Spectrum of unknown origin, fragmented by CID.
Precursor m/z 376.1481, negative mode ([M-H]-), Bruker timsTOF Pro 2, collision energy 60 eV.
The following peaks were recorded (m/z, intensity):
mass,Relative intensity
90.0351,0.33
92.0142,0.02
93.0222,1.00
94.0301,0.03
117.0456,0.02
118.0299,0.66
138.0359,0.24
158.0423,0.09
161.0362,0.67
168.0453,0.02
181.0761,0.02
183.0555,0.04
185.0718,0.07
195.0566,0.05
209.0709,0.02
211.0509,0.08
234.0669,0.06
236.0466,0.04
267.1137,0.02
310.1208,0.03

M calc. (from [M-H]-): 376.1481 + 1.0073 = 377.1554 Da
Got 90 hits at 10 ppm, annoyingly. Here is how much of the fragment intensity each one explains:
C19H21F2N3O3 +0.7 ppm, 97%
C15H20FN9S +2.0 ppm, 100%
C22H20FN3O2 +3.8 ppm, 100%
Coverage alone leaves C19H21F2N3O3 and C15H20FN9S tied. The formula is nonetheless C19H21F2N3O3 (+0.7 ppm, RDBE 10).
Fragment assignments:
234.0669 C14H8N3O-, loss of C5H12F2O2
211.0509 C12H7N2O2-, loss of C7H13F2NO
185.0718 C11H9N2O-, loss of C8H11F2NO2
161.0362 C8H5N2O2-, loss of C11H15F2NO
158.0423 C7H6F2NO-, loss of C12H14N2O2
138.0359 C7H5FNO-, loss of C12H15FN2O2
118.0299 C7H4NO-, loss of C12H16F2N2O2
93.0222 C5H3NO-, loss of C14H17F2N2O2
90.0351 C6H4N-, loss of C13H16F2N2O3
Note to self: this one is CC(C)(C)NC(=O)c1ccccc1NC(=O)c1ccnc(OCC(F)F)c1, C19H21F2N3O3.
